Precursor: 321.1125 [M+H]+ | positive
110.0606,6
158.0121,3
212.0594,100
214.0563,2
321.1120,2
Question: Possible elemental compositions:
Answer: C8H19F2N4O5P (-2.8 ppm), C15H17ClN4O2 (+3.8 ppm), C18H21FS2 (-5.1 ppm); 67 CHNOPSFCl formulas within 10 ppm
Question: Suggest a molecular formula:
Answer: C15H17ClN4O2
Question: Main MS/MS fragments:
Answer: 212.0594 C9H11ClN3O+; 158.0121 C5H5ClN3O+; 110.0606 C6H8NO+
Question: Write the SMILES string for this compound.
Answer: Cc1cccc(OC2CCN(c3cn[nH]c(=O)c3Cl)CC2)n1
Question: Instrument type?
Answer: Bruker timsTOF Pro 2
Question: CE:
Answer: 20 eV
Question: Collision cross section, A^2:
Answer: 170.4
